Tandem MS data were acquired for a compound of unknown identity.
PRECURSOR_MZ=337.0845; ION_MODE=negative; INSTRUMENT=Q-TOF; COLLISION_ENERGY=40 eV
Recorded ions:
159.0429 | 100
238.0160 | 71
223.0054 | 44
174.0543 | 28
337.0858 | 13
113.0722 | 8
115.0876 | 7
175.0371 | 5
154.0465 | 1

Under [M-H]-, neutral M equals 337.0845 + 1.0073 = 338.0918 Da.
Candidate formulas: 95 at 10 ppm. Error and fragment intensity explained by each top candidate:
C11H12ClFN10 -0.4 ppm, 100%
C11H11F5N6O +1.0 ppm, 100%
C13H17F3N2O3S +1.7 ppm, 98%
Explained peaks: C13H17F3N2O3S ties C11H12ClFN10. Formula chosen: C13H17F3N2O3S (+1.7 ppm, RDBE 5).
Interpretation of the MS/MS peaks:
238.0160 C8H7F3NO2S-, loss of C5H9NO
223.0054 C8H6F3O2S-, loss of C5H10N2O
159.0429 C8H6F3-, loss of C5H10N2O3S
115.0876 C5H11N2O-, loss of C8H5F3O2S
113.0722 C5H9N2O-, loss of C8H7F3O2S
Interpreted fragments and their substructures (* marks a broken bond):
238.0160 *NS(=O)(=O)c1ccc(C)c(C(F)(F)F)c1
223.0054 *S(=O)(=O)c1ccc(C)c(C(F)(F)F)c1
159.0429 *c1ccc(C)c(C(F)(F)F)c1
115.0876 *NCC(=O)NC(C)C
On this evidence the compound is 2-[4-methyl-3-(trifluoromethyl)benzenesulfonamido]-N-(propan-2-yl)acetamide (C13H17F3N2O3S), SMILES C(C)(C)NC(=O)CNS(=O)(=O)c1ccc(C)c(C(F)(F)F)c1.
